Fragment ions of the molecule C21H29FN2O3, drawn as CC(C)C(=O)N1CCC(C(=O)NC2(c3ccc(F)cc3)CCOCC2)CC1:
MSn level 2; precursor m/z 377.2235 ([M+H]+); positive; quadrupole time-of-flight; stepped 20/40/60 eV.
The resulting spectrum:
strong (>30%): 199.145 [C10H19N2O2+] 179.088 [C11H12FO+] 109.046 [C7H6F+] 149.077 [C10H10F+] 112.077 [C6H10NO+]
medium (5-30%): 121.046 [C8H6F+] 129.103 [C6H13N2O+] 123.061 [C8H8F+] 135.061 [C9H8F+] 377.224 [C21H30FN2O3+] 161.077 [C11H10F+] 146.053 [C10H7F+]
weak (<5%): 84.082 [C5H10N+] 151.056 [C9H8FO+] 103.055 [C8H7+] 147.060 [C10H8F+]
CCS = 186.0
